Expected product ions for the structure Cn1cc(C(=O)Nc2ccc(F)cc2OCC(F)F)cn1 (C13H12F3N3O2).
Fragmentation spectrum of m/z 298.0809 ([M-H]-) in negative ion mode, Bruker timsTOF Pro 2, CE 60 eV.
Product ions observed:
<peakList>
<ion mass="95.0303" ab="0.64" label="C6H4F-"/>
<ion mass="110.0155" ab="0.08"/>
<ion mass="110.0181" ab="0.05"/>
<ion mass="116.0135" ab="0.07" label="C7H2NO-"/>
<ion mass="120.0252" ab="0.09" label="C7H3FN-"/>
<ion mass="125.0291" ab="0.08"/>
<ion mass="126.0344" ab="0.08"/>
<ion mass="136.0206" ab="0.69" label="C7H3FNO-"/>
<ion mass="150.0364" ab="0.51" label="C8H5FNO-"/>
<ion mass="152.0157" ab="1.00" label="C7H3FNO2-"/>
<ion mass="174.0239" ab="0.08"/>
<ion mass="217.0271" ab="0.10"/>
</peakList>
